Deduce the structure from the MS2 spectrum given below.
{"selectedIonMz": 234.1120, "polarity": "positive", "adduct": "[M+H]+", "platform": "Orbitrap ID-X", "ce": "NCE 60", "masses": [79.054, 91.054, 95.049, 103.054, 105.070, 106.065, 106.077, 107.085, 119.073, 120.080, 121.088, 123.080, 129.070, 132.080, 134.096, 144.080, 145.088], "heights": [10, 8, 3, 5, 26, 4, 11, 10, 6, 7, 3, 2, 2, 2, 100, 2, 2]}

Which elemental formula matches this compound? C13H15NO3. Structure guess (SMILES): Cc1ccc(N2CC(C(=O)O)CC2=O)cc1C.
